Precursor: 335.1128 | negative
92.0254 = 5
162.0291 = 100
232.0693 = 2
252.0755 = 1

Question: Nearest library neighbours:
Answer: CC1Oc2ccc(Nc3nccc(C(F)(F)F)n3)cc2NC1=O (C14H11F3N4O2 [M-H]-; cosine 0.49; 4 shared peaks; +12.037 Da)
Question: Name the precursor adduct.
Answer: [M-H]-
Question: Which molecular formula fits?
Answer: C16H15F3N4O
Question: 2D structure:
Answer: O=C(NC1CC1)c1cccc(CNc2nccc(C(F)(F)F)n2)c1
Question: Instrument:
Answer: Bruker timsTOF Pro 2
Question: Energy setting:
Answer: 40 eV
Question: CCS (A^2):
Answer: 178.1
